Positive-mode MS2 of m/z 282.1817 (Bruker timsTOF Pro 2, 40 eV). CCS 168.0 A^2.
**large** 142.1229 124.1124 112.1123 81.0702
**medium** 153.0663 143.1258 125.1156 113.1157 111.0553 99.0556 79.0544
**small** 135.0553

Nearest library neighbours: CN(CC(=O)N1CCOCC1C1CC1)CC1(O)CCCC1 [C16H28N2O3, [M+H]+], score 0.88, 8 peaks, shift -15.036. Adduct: [M+H]+. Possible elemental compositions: C14H23N3O3 (+1.7 ppm), C11H24FN3O4 (-2.4 ppm), C12H28NO4P (-4.2 ppm); 10 CHNOPSFCl formulas within 10 ppm. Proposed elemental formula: C14H23N3O3. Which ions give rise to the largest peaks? 142.1229 C8H16NO+; 124.1124 C8H14N+; 112.1123 C7H14N+; 81.0702 C6H9+; 79.0544 C6H7+. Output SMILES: Cc1cc(NC(=O)CCN(C)CC2(O)CCCC2)no1.
